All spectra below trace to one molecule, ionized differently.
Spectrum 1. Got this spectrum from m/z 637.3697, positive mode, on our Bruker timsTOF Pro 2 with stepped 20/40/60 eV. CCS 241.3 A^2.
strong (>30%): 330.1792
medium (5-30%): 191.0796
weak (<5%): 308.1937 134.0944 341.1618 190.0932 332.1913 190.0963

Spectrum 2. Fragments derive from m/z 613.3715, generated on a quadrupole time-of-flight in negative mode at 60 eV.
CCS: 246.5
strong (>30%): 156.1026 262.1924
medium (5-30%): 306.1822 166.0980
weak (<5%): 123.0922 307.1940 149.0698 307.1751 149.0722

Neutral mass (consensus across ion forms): 307.1902 from 637.3697 as [2M+Na]+, 307.1894 from 613.3715 as [2M-H]-
- Anyone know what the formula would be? C16H25N3O3
- Annotate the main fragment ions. from the [2M+Na]+ precursor, 330.1792 C16H25N3NaO3+, 134.0944 C7H13NNa+
- Report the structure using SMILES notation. Cc1nn(C)cc1CCC(=O)NC1(C(=O)O)CCC(C)CC1
